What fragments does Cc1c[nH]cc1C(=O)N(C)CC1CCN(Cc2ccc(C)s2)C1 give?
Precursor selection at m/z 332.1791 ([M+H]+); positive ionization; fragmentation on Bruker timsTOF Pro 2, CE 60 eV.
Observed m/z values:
#m/e|Relative
77.039|0.08
78.047|0.07
80.050|0.02
84.081|0.03
108.045|0.15
111.027|1.00
115.124|0.03
CCS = 178.7
